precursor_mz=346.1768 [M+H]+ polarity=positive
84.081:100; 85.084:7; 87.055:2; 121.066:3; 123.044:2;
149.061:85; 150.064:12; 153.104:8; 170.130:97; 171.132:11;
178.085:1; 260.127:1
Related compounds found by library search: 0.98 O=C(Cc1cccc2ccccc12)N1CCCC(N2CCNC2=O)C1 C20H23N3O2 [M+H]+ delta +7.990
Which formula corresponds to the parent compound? C18H23N3O4
Give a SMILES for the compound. O=C(Cc1ccc2c(c1)OCCO2)N1CCCC(N2CCNC2=O)C1
MS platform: Bruker timsTOF Pro 2
Collision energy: 40 eV
Collision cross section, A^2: 174.9
